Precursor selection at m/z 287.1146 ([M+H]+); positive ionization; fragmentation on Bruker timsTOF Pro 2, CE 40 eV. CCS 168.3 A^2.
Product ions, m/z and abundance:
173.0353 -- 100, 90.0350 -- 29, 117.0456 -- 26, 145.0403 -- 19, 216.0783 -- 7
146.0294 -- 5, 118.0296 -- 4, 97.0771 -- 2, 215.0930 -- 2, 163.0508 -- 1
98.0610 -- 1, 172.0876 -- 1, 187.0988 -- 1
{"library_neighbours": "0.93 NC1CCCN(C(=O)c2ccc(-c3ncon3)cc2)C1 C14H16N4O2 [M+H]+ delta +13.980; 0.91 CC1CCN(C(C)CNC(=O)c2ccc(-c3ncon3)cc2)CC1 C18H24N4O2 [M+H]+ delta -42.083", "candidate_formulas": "C14H14N4O3 (+2.6 ppm), C12H19N2O4P (-3.2 ppm), C12H16F2N4S (+3.3 ppm), C12H11FN8 (-6.1 ppm), C10H20ClFN2O4 (-7.8 ppm); 32 CHNOPSFCl formulas within 10 ppm", "formula": "C14H14N4O3", "groups": "amide, lactam, benzene ring", "smiles": "O=C1CCN(C(=O)c2ccc(-c3ncon3)cc2)CCN1"}
